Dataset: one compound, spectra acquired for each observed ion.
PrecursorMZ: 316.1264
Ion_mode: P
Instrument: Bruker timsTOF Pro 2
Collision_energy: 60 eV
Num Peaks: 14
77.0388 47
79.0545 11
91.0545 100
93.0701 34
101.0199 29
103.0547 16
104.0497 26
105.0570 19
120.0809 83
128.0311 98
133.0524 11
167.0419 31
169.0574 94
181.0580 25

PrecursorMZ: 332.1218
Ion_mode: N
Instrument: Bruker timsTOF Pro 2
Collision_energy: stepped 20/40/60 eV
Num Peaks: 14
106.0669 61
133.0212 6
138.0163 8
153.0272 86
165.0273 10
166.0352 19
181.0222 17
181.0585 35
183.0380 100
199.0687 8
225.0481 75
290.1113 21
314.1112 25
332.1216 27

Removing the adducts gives 333.1297 from 316.1264 as [M+H-H2O]+, 333.1291 from 332.1218 as [M-H]-.
formula: C17H17F2N3O2
fragments: from the [M-H]- precursor, 314.1112 C17H14F2N3O-, 225.0481 C10H7F2N2O2-, 183.0380 C8H5F2N2O-, 181.0585 C9H7F2N2-, 153.0272 C7H3F2N2-
smiles: CC(=O)Nc1cc(F)c(F)cc1NCC(=O)Nc1ccc(C)cc1
